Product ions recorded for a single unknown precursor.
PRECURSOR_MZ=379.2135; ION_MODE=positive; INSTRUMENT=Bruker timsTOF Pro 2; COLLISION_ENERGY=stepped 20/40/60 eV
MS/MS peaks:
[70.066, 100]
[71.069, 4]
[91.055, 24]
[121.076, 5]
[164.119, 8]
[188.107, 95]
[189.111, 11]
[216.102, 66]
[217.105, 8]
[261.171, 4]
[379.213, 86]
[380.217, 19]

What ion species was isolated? [M+H]+. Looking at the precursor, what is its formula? C22H27N4O2+. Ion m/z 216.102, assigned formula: C13H14NO2+. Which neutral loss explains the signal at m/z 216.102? C9H13N3. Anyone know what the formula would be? C22H26N4O2. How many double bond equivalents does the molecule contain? 12. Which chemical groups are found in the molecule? amide, benzene ring, pyridine, piperazine, pyrrolidine. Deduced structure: n1ccccc1N1CCN(C(=O)C2CCCN2C(=O)Cc2ccccc2)CC1.
